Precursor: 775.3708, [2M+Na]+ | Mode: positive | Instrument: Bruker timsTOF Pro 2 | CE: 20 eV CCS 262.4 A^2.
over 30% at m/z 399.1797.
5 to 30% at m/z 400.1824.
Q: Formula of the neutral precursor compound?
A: C22H24N4O2
Q: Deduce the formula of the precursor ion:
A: C44H48N8NaO4+
Q: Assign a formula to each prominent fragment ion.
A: 399.1797 C22H24N4NaO2+
